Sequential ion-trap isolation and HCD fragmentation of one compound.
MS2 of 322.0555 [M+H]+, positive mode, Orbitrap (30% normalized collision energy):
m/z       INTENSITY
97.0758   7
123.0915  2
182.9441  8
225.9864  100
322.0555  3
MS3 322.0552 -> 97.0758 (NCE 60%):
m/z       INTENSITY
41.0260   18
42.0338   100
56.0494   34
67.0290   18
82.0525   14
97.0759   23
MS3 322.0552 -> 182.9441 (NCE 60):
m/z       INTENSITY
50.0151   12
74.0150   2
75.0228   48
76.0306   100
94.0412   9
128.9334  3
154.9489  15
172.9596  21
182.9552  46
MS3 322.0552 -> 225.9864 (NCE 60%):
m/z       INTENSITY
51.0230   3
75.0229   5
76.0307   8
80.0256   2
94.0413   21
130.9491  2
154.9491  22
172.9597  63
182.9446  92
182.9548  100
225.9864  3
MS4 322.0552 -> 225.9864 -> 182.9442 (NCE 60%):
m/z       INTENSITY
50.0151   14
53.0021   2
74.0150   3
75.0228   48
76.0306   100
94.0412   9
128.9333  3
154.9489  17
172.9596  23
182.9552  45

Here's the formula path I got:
C14H17BrN3O+ -(C9H8BrNO)-> C5H9N2+
C14H17BrN3O+ -(C7H13N3)-> C7H4BrO+
C14H17BrN3O+ -(C5H8N2)-> C9H9BrNO+ -(C2H5N)-> C7H4BrO+
formula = C14H16BrN3O
smiles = Cc1cc(C)n(CCNC(=O)c2cccc(Br)c2)n1
